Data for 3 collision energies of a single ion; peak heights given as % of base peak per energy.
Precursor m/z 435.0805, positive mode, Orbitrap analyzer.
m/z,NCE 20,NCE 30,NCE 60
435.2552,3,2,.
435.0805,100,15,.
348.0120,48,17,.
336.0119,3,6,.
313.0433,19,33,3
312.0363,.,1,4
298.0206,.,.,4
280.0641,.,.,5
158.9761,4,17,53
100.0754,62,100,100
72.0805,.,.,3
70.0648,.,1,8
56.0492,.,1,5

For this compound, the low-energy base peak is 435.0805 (C20H21Cl2N4OS+) and the high-energy base peak is 100.0754 (C5H10NO+).
adduct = [M+H]+
fragments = 348.0120 C16H12Cl2N3S+; 158.9761 C7H5Cl2+; 100.0754 C5H10NO+
formula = C20H20Cl2N4OS
smiles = c1(-n2c(CN3CCOCC3)nnc2SCc2c(Cl)cccc2Cl)ccccc1
